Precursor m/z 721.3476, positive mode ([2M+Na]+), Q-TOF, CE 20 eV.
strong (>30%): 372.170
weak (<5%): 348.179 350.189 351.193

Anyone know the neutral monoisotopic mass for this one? 349.1802
Suggest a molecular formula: C18H24FN3O3
